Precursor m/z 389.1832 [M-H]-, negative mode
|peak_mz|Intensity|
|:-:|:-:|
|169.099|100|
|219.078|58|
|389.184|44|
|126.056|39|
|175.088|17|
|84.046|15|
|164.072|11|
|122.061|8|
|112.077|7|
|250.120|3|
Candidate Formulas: C19H26N4O5 (+0.4 ppm), C11H30N6O7S (+2.1 ppm), C13H27N8O4P (+3.0 ppm), C10H31N8O4PS (-5.6 ppm), C11H31ClN8O3S (-6.0 ppm); 88 CHNOPSFCl formulas within 10 ppm
Formula: C19H26N4O5
Precursor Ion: C19H25N4O5-
Fragments: 219.078 C11H11N2O3-; 175.088 C10H11N2O-; 169.099 C8H13N2O2-; 164.072 C9H10NO2-; 126.056 C6H8NO2-; 122.061 C7H8NO-; 112.077 C6H10NO-; 84.046 C4H6NO-
Smiles: C(=O)(C1CCC(=O)N(C)C1)N1CC(O)(CNC(=O)c2oc(C3CC3)nc2C)C1
Instrument: Bruker timsTOF Pro 2
Collision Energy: stepped 20/40/60 eV
Ccs: 202.5
